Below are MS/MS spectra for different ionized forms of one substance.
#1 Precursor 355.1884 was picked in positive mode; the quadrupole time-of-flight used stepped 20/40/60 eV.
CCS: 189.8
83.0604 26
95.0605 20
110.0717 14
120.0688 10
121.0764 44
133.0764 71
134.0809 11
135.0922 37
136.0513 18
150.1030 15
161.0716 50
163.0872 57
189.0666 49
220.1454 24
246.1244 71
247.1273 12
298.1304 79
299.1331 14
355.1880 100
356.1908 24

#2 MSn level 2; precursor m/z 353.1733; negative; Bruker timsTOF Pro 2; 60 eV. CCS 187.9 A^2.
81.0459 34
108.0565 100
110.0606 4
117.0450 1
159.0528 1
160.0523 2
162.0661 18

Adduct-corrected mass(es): 354.1811 from 355.1884 as [M+H]+; 354.1806 from 353.1733 as [M-H]-.
{"formula": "C18H22N6O2", "fragments": "from the [M-H]- precursor, 162.0661 C8H8N3O-, 110.0606 C6H8NO-, 108.0565 C5H6N3-, 81.0459 C4H5N2-", "smiles": "Cc1ncc(NC(=O)C2CCC(=O)N(C3CC3)C2c2nccn2C)cn1", "name": "(2S,3S)-1-cyclopropyl-2-(1-methyl-1H-imidazol-2-yl)-N-(2-methylpyrimidin-5-yl)-6-oxopiperidine-3-carboxamide"}
